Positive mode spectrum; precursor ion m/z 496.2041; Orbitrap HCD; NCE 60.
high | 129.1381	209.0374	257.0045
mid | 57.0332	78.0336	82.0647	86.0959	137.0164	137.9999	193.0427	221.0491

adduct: [M+H]+
formula: C22H33N5O4S2
precursor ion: C22H34N5O4S2+
fragments: 257.0045 C9H9N2O3S2+, 193.0427 C9H9N2OS+, 137.0164 C6H5N2S+, 129.1381 C7H17N2+, 82.0647 C5H8N+
smiles: CCCN1CCN(C(=O)C2CCN(S(=O)(=O)c3cc(-c4noc(CC)n4)sc3C)CC2)CC1
